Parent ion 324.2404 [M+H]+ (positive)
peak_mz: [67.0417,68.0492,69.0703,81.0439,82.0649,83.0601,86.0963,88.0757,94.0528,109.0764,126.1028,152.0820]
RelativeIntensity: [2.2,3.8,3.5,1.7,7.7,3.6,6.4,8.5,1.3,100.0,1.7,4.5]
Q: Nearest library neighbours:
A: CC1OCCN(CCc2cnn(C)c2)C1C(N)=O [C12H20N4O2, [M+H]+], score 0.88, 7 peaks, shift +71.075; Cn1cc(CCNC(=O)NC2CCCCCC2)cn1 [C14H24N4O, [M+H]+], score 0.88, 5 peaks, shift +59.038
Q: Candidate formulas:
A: C13H30FN5O3 (-0.4 ppm), C16H29N5O2 (+3.1 ppm), C13H33N5O2S (-7.3 ppm); 9 CHNOPSFCl formulas within 10 ppm
Q: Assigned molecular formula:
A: C16H29N5O2
Q: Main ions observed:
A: 152.0820 C7H10N3O+; 109.0764 C6H9N2+; 88.0757 C4H10NO+; 86.0963 C5H12N+; 83.0601 C4H7N2+; 82.0649 C5H8N+; 69.0703 C5H9+; 68.0492 C4H6N+
Q: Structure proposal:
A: CCC(C)(CNC(=O)NCCc1cnn(C)c1)N1CCOCC1
Q: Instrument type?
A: Bruker timsTOF Pro 2
Q: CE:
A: 60 eV
Q: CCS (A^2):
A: 171.4
